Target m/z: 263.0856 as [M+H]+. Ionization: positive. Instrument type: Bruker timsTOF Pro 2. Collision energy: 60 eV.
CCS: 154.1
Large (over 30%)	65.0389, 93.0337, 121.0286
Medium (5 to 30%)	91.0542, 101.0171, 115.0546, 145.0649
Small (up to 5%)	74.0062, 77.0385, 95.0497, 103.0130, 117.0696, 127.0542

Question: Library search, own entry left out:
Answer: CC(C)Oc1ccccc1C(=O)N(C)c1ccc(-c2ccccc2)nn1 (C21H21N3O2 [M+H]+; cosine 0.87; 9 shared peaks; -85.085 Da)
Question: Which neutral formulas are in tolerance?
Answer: C8H9F3N6O (-2.6 ppm), C13H14N2O2S (+2.8 ppm), C15H15ClO2 (+8.6 ppm); 32 CHNOPSFCl formulas within 10 ppm
Question: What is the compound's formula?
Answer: C13H14N2O2S
Question: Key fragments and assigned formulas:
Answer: 145.0649 C10H9O+, 121.0286 C7H5O2+, 101.0171 C3H5N2S+, 93.0337 C6H5O+, 65.0389 C5H5+
Question: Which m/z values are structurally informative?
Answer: 77.0385 = phenyl
Question: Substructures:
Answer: amide; benzene ring; thiazole
Question: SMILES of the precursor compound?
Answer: CC(C)Oc1ccccc1C(=O)Nc1nccs1
